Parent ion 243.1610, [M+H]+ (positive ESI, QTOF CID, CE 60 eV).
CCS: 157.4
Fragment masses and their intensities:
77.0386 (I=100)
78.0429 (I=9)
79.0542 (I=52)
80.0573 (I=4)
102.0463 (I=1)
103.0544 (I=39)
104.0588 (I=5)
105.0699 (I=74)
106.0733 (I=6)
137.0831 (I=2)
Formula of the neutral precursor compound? C14H18N4
Resolved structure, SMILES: Cc1cccc(CNc2nnc3n2CCCC3)c1
Title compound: N-[(3-methylphenyl)methyl]-5H,6H,7H,8H-[1,2,4]triazolo[4,3-a]pyridin-3-amine
